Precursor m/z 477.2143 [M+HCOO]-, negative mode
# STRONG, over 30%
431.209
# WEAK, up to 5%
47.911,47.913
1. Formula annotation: C25H28N4O3
2. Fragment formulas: 431.209 C25H27N4O3-
3. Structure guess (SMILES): COc1ccccc1C(=O)NC1CCN(C(=O)c2cc(-c3ccc(C)cc3C)n[nH]2)CC1
4. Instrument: Orbitrap ID-X
5. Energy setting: 20% (normalized)
